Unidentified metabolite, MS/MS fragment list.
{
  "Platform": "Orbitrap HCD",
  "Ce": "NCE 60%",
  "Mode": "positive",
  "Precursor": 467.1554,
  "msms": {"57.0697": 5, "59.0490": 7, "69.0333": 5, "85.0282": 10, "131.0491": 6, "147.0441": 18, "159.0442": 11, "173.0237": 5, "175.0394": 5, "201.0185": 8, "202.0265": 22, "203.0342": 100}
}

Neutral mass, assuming [M+H]+: 467.1554 - 1.0073 = 466.1481 Da.
Within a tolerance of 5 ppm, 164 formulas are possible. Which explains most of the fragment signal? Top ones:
C18H23ClN8O5 +0.3 ppm, 100%
C23H30O6S2 -0.6 ppm, 100%
C17H23N8O6P +0.7 ppm, 100%
C21H24F2N4O4S -1.1 ppm, 100%
C22H26O11 +1.3 ppm, 100%
Tie-break: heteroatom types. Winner C22H26O11 (+1.3 ppm, RDBE 10); runner-up C23H30O6S2 needs more element kinds.
Explained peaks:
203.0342 C11H7O4+, loss of C11H20O7
202.0265 C11H6O4+, loss of C11H21O7
201.0185 C11H5O4+, loss of C11H22O7
159.0442 C10H7O2+, loss of C12H20O9
85.0282 C4H5O2+, loss of C18H22O9
59.0490 C3H7O+, loss of C19H20O10
57.0697 C4H9+, loss of C18H18O11; butyl cation
Product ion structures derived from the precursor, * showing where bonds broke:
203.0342 *Oc1c2ccoc2cc2oc(=O)ccc12
202.0265 *Oc1c2ccoc2cc2oc(=O)ccc12
201.0185 *Oc1c2ccoc2cc2oc(=O)ccc12
85.0282 *OC(C)(C)C(*)O
Solution: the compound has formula C22H26O11 and SMILES CC(C)(OC1OC(CO)C(O)C(O)C1O)C(O)COc1c2ccoc2cc2oc(=O)ccc12.
Compound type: Coumarins and derivatives / Furanocoumarins
